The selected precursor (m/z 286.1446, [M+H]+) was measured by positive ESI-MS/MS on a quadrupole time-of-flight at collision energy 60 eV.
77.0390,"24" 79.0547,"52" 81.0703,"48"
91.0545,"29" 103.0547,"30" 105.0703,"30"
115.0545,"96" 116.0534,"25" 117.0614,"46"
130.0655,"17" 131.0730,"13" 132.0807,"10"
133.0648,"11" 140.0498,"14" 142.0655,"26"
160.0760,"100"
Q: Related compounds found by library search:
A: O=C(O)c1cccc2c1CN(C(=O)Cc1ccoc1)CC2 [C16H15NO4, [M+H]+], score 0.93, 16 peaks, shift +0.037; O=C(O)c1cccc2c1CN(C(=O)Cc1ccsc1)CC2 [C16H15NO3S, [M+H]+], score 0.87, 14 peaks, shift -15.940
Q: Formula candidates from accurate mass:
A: C10H25ClN3O2P (+0.1 ppm), C17H19NO3 (+2.9 ppm), C8H24N5O2PS (-5.3 ppm); 24 CHNOPSFCl formulas within 10 ppm
Q: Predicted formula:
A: C17H19NO3
Q: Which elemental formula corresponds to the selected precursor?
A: C17H20NO3+
Q: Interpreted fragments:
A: 160.0760 C10H10NO+; 142.0655 C10H8N+; 115.0545 C9H7+; 105.0703 C8H9+; 103.0547 C8H7+; 91.0545 C7H7+; 81.0703 C6H9+; 79.0547 C6H7+
Q: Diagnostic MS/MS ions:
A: 91.0545 = benzyl/tropylium; 77.0390 = phenyl
Q: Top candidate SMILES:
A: O=C(O)c1cccc2c1CN(C(=O)C1CC=CCC1)CC2
